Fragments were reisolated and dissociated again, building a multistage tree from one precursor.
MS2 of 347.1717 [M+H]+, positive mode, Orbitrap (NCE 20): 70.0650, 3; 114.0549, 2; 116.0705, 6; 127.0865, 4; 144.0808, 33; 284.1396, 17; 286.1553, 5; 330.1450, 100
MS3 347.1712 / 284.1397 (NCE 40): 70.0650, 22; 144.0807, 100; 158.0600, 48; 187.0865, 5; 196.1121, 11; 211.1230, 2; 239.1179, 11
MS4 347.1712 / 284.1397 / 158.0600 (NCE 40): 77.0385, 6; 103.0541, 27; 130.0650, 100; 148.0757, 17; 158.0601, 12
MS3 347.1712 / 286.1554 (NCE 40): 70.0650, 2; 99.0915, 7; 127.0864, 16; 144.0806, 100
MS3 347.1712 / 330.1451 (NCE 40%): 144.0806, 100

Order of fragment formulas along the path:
C17H23N4O4+, minus CH5NO2 gives C16H18N3O2+, minus C6H10N2O gives C10H8NO+
C17H23N4O4+, minus CH3NO2 gives C16H20N3O2+
C17H23N4O4+, minus H3N gives C17H20N3O4+
{"formula": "C17H22N4O4", "smiles": "C(CCNC(N)=O)C(NC(=O)Cn1ccc2c(C)cccc21)C(=O)O"}
